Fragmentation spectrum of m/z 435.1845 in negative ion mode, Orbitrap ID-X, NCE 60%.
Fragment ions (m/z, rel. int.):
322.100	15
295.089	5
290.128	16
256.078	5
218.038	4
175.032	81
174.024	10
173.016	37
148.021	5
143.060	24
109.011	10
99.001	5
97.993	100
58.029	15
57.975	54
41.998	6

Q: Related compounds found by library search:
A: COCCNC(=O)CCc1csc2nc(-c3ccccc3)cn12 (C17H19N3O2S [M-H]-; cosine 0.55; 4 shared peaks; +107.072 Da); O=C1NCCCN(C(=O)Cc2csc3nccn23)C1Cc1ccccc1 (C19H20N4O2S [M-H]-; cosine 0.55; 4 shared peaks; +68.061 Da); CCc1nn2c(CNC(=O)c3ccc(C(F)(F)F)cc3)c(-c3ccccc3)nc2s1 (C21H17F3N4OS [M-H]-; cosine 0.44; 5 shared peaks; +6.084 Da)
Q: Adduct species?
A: [M-H]-
Q: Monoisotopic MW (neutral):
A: 436.1933
Q: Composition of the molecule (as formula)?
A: C24H28N4O2S
Q: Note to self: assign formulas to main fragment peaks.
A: 290.128 C18H16N3O-, 175.032 C9H7N2S-, 174.024 C9H6N2S-, 173.016 C9H5N2S-, 97.993 C3H2N2S-, 58.029 C2H4NO-, 57.975 CNS-, 41.998 CNO-
Q: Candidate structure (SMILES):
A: Cc1ccc(CNC(=O)c2ccc(-n3ccnc3SCC(=O)NC(C)(C)C)cc2)cc1
